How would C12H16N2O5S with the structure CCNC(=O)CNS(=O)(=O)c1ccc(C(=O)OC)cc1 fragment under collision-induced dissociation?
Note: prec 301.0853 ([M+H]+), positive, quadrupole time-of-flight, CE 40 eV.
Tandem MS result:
75.0233 13
77.0383 12
103.0180 49
107.0490 5
119.0130 7
120.0206 17
127.0208 4
135.0445 100
151.9935 8
155.0172 9
163.0504 22
183.0113 27
199.0055 4
CCS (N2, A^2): 171.2
